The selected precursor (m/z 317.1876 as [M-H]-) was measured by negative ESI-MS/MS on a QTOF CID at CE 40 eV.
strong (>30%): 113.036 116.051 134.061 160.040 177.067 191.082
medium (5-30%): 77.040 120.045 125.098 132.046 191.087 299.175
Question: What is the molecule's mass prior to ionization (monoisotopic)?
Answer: 318.1943
Question: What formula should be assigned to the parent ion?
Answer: C18H25N2O3-
Question: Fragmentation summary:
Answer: 191.082 C10H11N2O2-, 177.067 C9H9N2O2-, 160.040 C9H6NO2-, 134.061 C8H8NO-, 120.045 C7H6NO-, 116.051 C8H6N-, 113.036 C4H5N2O2-, 77.040 C6H5-
Question: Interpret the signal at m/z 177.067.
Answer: C9H9N2O2-
Question: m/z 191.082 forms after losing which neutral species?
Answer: C8H14O
Question: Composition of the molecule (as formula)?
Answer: C18H26N2O3
Question: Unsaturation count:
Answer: 7
Question: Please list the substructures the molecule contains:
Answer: amide, alcohol, benzene ring
Question: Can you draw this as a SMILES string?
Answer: CC(O)(CNC(=O)CNC(=O)c1ccccc1)C1CCCCC1
